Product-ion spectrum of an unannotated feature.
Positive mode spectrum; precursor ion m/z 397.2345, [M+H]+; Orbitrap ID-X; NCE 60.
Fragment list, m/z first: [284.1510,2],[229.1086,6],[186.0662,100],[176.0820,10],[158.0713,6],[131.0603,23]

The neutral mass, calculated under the [M+H]+ assumption, is 397.2345 - 1.0073 = 396.2272 Da.
formula_candidates=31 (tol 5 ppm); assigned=C21H28N6O2; error=-0.4 ppm; rdbe=11
Fragment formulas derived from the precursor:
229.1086 C12H13N4O+, loss of C9H16N2O
186.0662 C10H8N3O+, loss of C11H21N3O
176.0820 C9H10N3O+, loss of C12H19N3O
158.0713 C9H8N3+, loss of C12H21N3O2
131.0603 C8H7N2+, loss of C13H22N4O2
Observed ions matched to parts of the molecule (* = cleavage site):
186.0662 *C(=O)c1ccc2c(NC)ncnc2c1
158.0713 *c1ccc2c(NC)ncnc2c1
131.0603 *c1ccc2c(*)ncnc2c1
Everything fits CNc1ncnc2cc(C(=O)N3CCN(CC(=O)N4CCCCC4)CC3)ccc12, a C21H28N6O2 molecule.
